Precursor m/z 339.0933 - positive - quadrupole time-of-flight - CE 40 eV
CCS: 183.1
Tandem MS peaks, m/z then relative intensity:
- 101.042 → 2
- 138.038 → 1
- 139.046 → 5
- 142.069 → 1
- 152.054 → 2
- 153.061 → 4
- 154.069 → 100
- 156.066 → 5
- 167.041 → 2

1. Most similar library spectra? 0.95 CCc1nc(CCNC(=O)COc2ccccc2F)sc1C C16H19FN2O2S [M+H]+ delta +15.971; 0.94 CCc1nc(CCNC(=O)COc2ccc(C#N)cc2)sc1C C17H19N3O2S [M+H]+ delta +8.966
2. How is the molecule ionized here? [M+H]+
3. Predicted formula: C16H19ClN2O2S
4. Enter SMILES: n1c(CCNC(=O)COc2ccc(Cl)cc2)sc(C)c1CC
